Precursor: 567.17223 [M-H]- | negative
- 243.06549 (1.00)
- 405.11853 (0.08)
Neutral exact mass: 568.1792. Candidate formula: C26H32O14. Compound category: Stilbenes / Stilbene glycosides. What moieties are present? phenol; alcohol; glycoside; benzene ring. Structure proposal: OCC1OC(Oc2cc(O)cc(C=Cc3ccc(OC4OC(CO)C(O)C(O)C4O)cc3O)c2)C(O)C(O)C1O. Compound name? Mulberroside A. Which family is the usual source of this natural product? Moraceae. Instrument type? Orbitrap ID-X. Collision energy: NCE 30%.
